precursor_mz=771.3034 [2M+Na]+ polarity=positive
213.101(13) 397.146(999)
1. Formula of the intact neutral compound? C19H20F2N4O2
2. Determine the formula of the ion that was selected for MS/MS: C38H40F4N8NaO4+
3. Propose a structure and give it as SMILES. Fc1cncc(F)c1C(C)NC(=O)N1CC2CC(C1)c1cccc(=O)n1C2
4. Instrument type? Bruker timsTOF Pro 2
5. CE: 60 eV
6. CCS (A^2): 252.4
